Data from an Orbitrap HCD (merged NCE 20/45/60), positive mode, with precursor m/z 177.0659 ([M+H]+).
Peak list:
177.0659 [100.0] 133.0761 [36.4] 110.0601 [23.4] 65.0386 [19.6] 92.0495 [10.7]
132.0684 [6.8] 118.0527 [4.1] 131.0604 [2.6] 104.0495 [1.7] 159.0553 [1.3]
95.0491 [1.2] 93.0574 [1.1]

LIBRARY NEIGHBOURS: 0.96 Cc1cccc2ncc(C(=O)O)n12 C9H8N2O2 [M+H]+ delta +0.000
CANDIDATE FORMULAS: C9H8N2O2 (+0.3 ppm)
FORMULA: C9H8N2O2
FRAGMENTS: 133.0761 C8H9N2+, 132.0684 C8H8N2+, 118.0527 C7H6N2+
RDBE: 7
GROUPS: carboxylic acid, pyridine, imidazole
SMILES: Cc1ccn2c(C(=O)O)cnc2c1
NAME: 7-methylimidazo[1,2-a]pyridine-3-carboxylic acid
